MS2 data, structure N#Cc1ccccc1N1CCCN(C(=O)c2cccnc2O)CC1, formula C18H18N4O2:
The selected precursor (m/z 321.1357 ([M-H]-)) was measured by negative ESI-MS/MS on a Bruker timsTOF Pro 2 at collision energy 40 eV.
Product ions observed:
70.0669	0.14
94.0304	0.66
102.0346	0.06
116.0510	0.05
117.0460	1.00
118.0287	0.03
122.0243	0.04
136.0404	0.15
143.0616	0.35
145.0411	0.25
163.0519	0.40
173.0710	0.04
200.1199	0.34
295.1209	0.14
321.1375	0.02
CCS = 176.8
